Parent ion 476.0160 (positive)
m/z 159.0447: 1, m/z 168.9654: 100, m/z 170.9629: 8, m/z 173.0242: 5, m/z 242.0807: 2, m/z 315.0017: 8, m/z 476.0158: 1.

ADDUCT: [M+H]+
FORMULA: C21H18BrNO5S
FRAGMENTS: 173.0242 C10H5O3+; 168.9654 C7H6Br+
GROUPS: amide, sulfone, benzene ring, aryl bromide
SMILES: c1cccc2cc(C(=O)N(Cc3cccc(Br)c3)C3CCS(=O)(=O)C3)c(=O)oc12
NAME: N-[(3-bromophenyl)methyl]-N-(1,1-dioxo-1lambda6-thiolan-3-yl)-2-oxo-2H-chromene-3-carboxamide
INSTRUMENT: Bruker timsTOF Pro 2
COLLISION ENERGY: 20 eV
CCS: 198.4
